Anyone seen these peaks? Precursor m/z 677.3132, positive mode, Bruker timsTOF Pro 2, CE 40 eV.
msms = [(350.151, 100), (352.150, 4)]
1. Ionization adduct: [2M+Na]+
2. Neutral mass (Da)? 327.1617
3. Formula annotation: C15H25N3O3S
4. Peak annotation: 350.151 C15H25N3NaO3S+
